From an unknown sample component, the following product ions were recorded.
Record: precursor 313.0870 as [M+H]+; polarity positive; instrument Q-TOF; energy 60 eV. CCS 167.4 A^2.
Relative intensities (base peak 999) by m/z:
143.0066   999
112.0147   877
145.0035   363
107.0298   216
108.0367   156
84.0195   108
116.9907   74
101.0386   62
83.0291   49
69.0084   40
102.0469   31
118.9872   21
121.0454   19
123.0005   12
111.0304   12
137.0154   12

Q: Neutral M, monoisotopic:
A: 312.0789
Q: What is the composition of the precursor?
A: C13H15ClFN4O2+
Q: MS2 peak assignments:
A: 112.0147 C3H2N3O2+, 84.0195 C2H2N3O+, 69.0084 C2HN2O+
Q: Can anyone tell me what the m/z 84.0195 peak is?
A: C2H2N3O+
Q: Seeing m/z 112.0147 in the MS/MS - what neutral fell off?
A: C10H13ClFN
Q: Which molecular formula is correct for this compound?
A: C13H14ClFN4O2
Q: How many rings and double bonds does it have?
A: 8
Q: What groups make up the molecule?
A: amide, benzene ring, aryl fluoride, aryl chloride
Q: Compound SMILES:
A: CC(C)(CNC(=O)c1nc(=O)[nH][nH]1)c1c(F)cccc1Cl
